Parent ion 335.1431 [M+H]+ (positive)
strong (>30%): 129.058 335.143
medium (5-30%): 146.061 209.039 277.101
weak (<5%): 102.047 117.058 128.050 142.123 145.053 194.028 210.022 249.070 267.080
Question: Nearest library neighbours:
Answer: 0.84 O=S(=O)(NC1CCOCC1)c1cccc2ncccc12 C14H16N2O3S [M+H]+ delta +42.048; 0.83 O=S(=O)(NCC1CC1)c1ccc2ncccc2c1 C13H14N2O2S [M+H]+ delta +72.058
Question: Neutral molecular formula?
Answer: C17H22N2O3S
Question: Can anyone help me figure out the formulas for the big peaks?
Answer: 277.101 C14H17N2O2S+, 267.080 C12H15N2O3S+, 194.028 C9H8NO2S+, 142.123 C8H16NO+, 129.058 C9H7N+, 128.050 C9H6N+
Question: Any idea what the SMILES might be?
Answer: CC(CO)N(CC1CCC1)S(=O)(=O)c1cccc2ncccc12
Question: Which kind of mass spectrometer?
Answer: Bruker timsTOF Pro 2
Question: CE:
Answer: 20/40/60 eV combined
Question: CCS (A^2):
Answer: 177.4
